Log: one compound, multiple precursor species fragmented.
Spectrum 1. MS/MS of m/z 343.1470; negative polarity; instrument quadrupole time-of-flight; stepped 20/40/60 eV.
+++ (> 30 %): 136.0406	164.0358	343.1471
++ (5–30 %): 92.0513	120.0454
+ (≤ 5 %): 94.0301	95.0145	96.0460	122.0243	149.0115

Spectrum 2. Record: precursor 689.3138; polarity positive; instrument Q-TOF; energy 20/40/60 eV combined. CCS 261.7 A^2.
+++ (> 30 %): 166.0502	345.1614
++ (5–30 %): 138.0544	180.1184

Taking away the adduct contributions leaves 344.1543 from 343.1470 as [M-H]-, 344.1533 from 689.3138 as [2M+H]+.
formula: C19H21FN2O3
fragments: from the [M-H]- precursor, 164.0358 C8H6NO3-; 136.0406 C7H6NO2-; 120.0454 C7H6NO-; 96.0460 C5H6NO-; 94.0301 C5H4NO-
smiles: Cc1cc(O)cc(=O)n1CC(=O)N1CCC(Cc2ccc(F)cc2)C1
